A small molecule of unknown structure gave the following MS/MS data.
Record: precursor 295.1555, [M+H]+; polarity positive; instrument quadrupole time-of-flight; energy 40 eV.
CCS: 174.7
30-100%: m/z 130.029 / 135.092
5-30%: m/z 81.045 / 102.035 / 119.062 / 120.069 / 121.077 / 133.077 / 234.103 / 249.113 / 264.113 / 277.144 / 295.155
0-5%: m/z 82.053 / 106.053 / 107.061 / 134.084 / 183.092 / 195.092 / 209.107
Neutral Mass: 294.1481
Precursor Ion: C17H19N4O+
Fragments: 277.144 C17H17N4+, 264.113 C16H14N3O+, 249.113 C15H13N4+, 234.103 C15H12N3+, 135.092 C8H11N2+, 130.029 C8H4NO+, 121.077 C7H9N2+, 102.035 C7H4N+
Neutral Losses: H2O (water) to 277.144, CH5N (methylamine) to 264.113
Formula: C17H18N4O
Rdbe: 11
Groups: amide, nitrile, benzene ring, imidazole
Smiles: CN(CC1CCn2ccnc2C1)C(=O)c1ccc(C#N)cc1
